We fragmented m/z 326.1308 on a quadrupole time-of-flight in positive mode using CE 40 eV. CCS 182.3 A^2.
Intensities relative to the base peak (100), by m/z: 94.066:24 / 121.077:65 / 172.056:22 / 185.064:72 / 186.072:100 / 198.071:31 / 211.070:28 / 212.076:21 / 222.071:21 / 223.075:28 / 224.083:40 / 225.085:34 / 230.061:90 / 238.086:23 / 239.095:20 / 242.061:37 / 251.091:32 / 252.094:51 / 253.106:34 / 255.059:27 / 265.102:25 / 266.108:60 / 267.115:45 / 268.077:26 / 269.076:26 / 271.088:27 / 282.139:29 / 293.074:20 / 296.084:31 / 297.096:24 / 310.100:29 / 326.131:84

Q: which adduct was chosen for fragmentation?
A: [M+H]+
Q: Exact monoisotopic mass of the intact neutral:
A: 325.1227
Q: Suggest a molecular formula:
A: C18H16FN3O2
Q: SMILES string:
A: CCc1nn(C)cc1C=Cc1cc(C(=O)O)c2ccc(F)cc2n1
